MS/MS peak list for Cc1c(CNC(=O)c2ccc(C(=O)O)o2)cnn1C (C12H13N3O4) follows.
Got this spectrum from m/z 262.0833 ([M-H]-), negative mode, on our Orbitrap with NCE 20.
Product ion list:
S (> 30 %) | 218.0937 [C11H12N3O2-]; 110.0245 [C5H4NO2-]
M (5–30 %) | 109.0167 [C5H3NO2-]; 41.9981 [CNO-]
W (≤ 5 %) | 122.0722 [C6H8N3-]
